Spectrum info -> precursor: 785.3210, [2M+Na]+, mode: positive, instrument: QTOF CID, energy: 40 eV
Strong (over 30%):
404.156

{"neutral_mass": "381.1664", "formula": "C19H22F3N3O2"}
